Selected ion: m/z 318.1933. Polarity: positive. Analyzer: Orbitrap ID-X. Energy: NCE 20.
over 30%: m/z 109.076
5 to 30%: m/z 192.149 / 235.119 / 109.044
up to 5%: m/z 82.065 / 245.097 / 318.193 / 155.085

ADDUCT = [M+H]+
FORMULA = C16H23N5O2
SMILES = COc1cnc(OC2CCN(Cc3cn(C)nc3C)CC2)nc1
